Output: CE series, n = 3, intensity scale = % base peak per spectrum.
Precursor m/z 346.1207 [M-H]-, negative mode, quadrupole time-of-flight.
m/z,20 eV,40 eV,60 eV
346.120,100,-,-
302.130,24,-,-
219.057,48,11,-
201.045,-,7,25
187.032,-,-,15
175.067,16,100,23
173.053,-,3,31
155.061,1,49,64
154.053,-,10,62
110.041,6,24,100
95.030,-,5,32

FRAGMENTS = 302.130 C16H17FN3O2-; 187.032 C10H4FN2O-; 175.067 C10H8FN2-; 173.053 C10H6FN2-; 155.061 C10H7N2-; 95.030 C6H4F-
FORMULA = C17H18FN3O4
SMILES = Cc1c(C(=O)N2CCOC(CC(=O)O)C2)cnn1-c1ccccc1F
